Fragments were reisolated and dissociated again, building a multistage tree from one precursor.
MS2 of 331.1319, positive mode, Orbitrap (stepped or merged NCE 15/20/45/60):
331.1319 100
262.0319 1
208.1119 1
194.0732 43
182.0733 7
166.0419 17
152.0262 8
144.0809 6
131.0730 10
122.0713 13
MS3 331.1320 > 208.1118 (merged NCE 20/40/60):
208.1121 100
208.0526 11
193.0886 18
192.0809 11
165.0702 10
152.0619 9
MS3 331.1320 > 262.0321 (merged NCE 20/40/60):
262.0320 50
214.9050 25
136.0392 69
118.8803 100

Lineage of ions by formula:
C17H20ClN4O+ -(C2H6ClN3O)-> C15H14N+
Selected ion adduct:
[M+H]+
Which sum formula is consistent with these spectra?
C17H19ClN4O
Annotated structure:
CC1(C)CN(C(=O)C2CCc3nncn3C2)c2cccc(Cl)c21
